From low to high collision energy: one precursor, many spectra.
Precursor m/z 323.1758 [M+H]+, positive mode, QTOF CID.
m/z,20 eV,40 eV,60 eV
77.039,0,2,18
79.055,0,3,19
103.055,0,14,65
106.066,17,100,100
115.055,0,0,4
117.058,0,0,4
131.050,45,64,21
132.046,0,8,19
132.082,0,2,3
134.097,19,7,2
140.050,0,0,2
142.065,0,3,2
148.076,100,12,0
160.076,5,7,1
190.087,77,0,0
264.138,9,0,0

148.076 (C9H10NO+) rules the low-energy spectrum, and 106.066 (C7H8N+) rules the high-energy one.
- Peak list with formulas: 190.087 C11H12NO2+, 148.076 C9H10NO+, 134.097 C9H12N+, 132.046 C8H6NO+, 131.050 C9H7O+, 106.066 C7H8N+, 103.055 C8H7+, 79.055 C6H7+
- Which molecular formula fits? C20H22N2O2
- Structure, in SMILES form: O=C(CC(NC(C)=O)c1ccccc1)N1CCCc2ccccc21
- What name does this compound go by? N-[3-oxo-1-phenyl-3-(1,2,3,4-tetrahydroquinolin-1-yl)propyl]acetamide
